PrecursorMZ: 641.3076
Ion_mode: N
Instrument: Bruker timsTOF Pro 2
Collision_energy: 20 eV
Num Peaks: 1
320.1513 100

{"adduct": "[2M-H]-", "neutral_mass": "321.1576", "formula": "C17H23NO5", "fragments": "320.1513 C17H22NO5-", "rdbe": "7"}
